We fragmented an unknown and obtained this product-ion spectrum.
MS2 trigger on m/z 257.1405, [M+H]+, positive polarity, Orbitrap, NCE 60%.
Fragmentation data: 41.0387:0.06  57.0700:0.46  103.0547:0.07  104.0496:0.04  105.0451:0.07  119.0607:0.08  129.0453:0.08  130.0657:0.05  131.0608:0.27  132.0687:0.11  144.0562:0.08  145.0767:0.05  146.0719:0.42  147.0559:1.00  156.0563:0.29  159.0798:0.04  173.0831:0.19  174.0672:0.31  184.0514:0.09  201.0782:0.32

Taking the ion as [M+H]+, the neutral mass is 257.1405 - 1.0073 = 256.1332 Da.
Within 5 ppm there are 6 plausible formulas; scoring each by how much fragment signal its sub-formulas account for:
C11H17FN4O2 -1.3 ppm, 22%
C6H18ClFN8 +2.0 ppm, 35%
C14H16N4O +3.2 ppm, 100%
C12H21N2O2P -3.3 ppm, 22%
Only C14H16N4O explains m/z 173.0831, assigning it to C9H9N4+; C6H18ClFN8 does not.
Record: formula C14H16N4O; mass accuracy +3.2 ppm; RDBE 9; chosen by fragment support.
Candidate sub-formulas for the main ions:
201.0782 C10H9N4O+, loss of butene (C4H8)
184.0514 C10H6N3O+, loss of C4H11N
173.0831 C9H9N4+, loss of C5H8O
105.0451 C6H5N2+, loss of C8H12N2O
104.0496 C7H6N+, loss of C7H11N3O
57.0700 C4H9+, loss of C10H8N4O; butyl cation
41.0387 C3H5+, loss of C11H12N4O
Cleaved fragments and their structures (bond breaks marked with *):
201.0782 *n1cc(-c2cccc3[nH]c(=O)[nH]c23)cn1
57.0700 *C(C)(C)C
Record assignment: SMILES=CC(C)(C)n1cc(-c2cccc3[nH]c(=O)[nH]c23)cn1; formula=C14H16N4O
